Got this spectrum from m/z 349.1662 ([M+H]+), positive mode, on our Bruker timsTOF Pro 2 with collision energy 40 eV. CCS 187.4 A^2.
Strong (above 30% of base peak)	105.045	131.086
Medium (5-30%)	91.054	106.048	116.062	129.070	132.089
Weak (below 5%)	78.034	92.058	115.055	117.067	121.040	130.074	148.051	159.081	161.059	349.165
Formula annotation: C20H20N4O2
Tentative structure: Cc1cccc(C2(C(=O)N(C)Cc3nc(-c4cccnc4)no3)CC2)c1
